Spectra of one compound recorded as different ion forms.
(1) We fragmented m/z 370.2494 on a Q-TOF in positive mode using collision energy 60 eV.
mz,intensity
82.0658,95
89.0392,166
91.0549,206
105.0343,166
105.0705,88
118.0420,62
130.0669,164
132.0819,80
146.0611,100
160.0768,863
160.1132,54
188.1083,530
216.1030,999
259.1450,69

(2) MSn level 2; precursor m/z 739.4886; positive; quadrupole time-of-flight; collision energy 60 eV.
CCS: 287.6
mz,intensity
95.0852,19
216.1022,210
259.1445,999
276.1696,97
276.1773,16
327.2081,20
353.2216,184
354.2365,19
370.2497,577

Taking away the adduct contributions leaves 369.2421 from 370.2494 as [M+H]+; 369.2407 from 739.4886 as [2M+H]+.
FORMULA: C22H31N3O2
FRAGMENTS: from the [M+H]+ precursor, 216.1030 C13H14NO2+; 188.1083 C12H14NO+; 160.0768 C10H10NO+; 91.0549 C7H7+; 89.0392 C7H5+
SMILES: O=C1CCCCN1Cc1ccc(C(=O)N2CCNC3(CCCCC3)C2)cc1
